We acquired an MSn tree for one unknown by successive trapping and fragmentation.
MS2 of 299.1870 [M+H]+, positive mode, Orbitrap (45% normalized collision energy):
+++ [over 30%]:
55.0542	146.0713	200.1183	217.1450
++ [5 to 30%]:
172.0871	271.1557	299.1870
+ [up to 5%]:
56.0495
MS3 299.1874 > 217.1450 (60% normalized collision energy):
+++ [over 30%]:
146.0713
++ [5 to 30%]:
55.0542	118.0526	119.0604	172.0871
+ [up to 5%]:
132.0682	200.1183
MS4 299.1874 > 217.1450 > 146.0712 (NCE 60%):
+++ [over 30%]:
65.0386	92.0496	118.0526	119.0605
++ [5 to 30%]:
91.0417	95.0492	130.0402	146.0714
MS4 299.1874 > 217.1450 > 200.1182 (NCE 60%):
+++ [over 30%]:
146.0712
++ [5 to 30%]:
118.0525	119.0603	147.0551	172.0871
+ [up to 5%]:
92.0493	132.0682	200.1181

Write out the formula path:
C17H23N4O+ -(C5H6O)-> C12H17N4+ -(C4H9N)-> C8H8N3+
C17H23N4O+ -(C5H6O)-> C12H17N4+ -(H3N)-> C12H14N3+
1. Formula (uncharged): C17H22N4O
2. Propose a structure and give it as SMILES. O=C(NC1CCN(c2nc3ccccc3[nH]2)CC1)C1CCC1
